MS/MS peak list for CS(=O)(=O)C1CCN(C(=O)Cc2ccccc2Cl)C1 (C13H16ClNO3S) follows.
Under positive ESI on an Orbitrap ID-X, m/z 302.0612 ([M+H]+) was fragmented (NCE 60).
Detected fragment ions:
+ (≤ 5 %): 61.010 / 79.021. ++ (5–30 %): 46.995 / 62.018 / 71.073 / 150.058. +++ (> 30 %): 70.065 / 125.015.
